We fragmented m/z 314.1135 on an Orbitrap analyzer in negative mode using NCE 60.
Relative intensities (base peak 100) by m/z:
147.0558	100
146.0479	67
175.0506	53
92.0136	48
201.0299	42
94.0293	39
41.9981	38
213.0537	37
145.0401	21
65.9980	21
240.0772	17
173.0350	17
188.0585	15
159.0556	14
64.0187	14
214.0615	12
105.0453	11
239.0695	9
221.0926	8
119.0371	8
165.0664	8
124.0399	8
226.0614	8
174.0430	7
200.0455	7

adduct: [M-H]-
formula: C16H17N3O4
smiles: c1ccc(-c2nc(C)c(C(=O)N3CCC4CC4(O)C3)c(=O)[nH]2)o1
